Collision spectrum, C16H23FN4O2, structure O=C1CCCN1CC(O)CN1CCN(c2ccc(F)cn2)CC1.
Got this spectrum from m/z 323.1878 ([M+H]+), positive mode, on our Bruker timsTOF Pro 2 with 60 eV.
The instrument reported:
98.0609:100 139.0678:47 96.0252:47 165.0833:30 142.0877:29 137.0523:13 70.0660:12 86.0609:10 123.0367:8 124.0767:7 150.0594:7 163.0681:7 112.0565:5 113.0521:5 151.0674:4 96.0815:4
Collision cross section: 175.3
